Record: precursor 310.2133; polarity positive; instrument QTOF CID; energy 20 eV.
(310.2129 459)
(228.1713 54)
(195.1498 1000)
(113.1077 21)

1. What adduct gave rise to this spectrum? [M+H]+
2. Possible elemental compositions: C16H27N3O3 (+2.5 ppm), C14H24FN7 (-5.5 ppm), C10H28N7O2P (+5.9 ppm); 14 CHNOPSFCl formulas within 10 ppm
3. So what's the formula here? C16H27N3O3
4. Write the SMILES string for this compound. CC1CC1C(=O)N1CCN(C(C)C(=O)N2CCOCC2)CC1
5. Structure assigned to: 2-[4-(2-methylcyclopropanecarbonyl)piperazin-1-yl]-1-(morpholin-4-yl)propan-1-one
